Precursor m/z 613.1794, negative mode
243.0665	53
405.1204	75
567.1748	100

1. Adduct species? [M+HCOO]-
2. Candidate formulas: C21H35F3O12S (+1.9 ppm), C26H32O14 (+3.5 ppm), C28H30Cl2F4N4 (+5.0 ppm); 334 CHNOPSFCl formulas within 5 ppm
3. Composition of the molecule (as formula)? C26H32O14
4. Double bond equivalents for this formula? 11
5. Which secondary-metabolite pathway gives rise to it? Shikimates and Phenylpropanoids; Stilbenoids
6. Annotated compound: Mulberroside A
7. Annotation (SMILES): OCC1OC(Oc2cc(O)cc(C=Cc3ccc(OC4OC(CO)C(O)C(O)C4O)cc3O)c2)C(O)C(O)C1O
8. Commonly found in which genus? Morus
9. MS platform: Orbitrap ID-X
10. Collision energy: 20% (normalized)
